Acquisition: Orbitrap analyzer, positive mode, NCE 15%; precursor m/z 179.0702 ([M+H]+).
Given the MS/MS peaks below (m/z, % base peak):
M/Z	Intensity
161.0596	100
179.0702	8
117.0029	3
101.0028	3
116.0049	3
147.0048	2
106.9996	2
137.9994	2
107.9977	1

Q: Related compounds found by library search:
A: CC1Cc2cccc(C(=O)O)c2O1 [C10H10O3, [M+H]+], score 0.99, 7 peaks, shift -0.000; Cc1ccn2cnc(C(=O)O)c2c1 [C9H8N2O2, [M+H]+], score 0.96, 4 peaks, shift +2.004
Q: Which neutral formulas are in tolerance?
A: C10H10O3 (-0.4 ppm), C8H12F2S (+0.8 ppm), C5H11ClN4O (+4.4 ppm)
Q: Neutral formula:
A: C10H10O3
Q: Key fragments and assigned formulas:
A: 161.0596 C10H9O2+, 101.0028 C7HO+
Q: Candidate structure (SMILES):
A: Cc1cc2c(c(C(=O)O)c1)OCC2
